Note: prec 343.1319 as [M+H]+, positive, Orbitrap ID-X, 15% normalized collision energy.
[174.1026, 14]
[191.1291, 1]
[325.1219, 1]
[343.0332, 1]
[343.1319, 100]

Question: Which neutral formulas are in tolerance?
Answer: C10H20ClF5N4O (+0.1 ppm), C18H19ClN4O (-0.3 ppm), C21H20F2S (-2.2 ppm); 36 CHNOPSFCl formulas within 5 ppm
Question: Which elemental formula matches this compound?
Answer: C18H19ClN4O
Question: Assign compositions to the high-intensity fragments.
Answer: 174.1026 C10H12N3+
Question: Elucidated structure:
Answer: CCn1c(CCNC(=O)Cc2ccc(Cl)cc2)nc2cccnc21
Question: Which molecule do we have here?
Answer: 2-(4-CHLOROPHENYL)-N-(2-{3-ETHYL-3H-IMIDAZO[4,5-B]PYRIDIN-2-YL}ETHYL)ACETAMIDE
